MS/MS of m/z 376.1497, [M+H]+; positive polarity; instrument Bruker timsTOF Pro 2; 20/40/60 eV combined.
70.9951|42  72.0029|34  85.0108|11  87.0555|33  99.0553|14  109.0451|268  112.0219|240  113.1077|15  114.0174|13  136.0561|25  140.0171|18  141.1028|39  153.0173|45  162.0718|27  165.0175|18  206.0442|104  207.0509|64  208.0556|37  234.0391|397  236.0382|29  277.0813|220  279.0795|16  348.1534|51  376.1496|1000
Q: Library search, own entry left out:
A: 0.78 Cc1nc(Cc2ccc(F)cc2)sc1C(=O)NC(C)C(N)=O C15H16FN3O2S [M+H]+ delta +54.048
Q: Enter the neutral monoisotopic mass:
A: 375.1417
Q: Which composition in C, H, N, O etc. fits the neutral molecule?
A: C19H22FN3O2S
Q: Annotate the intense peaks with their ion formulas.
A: 348.1534 C18H23FN3OS+, 277.0813 C14H14FN2OS+, 234.0391 C12H9FNOS+, 207.0509 C11H10FNS+, 206.0442 C11H9FNS+, 141.1028 C7H13N2O+, 112.0219 C5H6NS+, 109.0451 C7H6F+
Q: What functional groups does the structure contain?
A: amide; lactam; benzene ring; piperazine; thiazole; aryl fluoride
Q: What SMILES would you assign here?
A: CCCC1C(=O)NCCN1C(=O)c1sc(Cc2ccc(F)cc2)nc1C
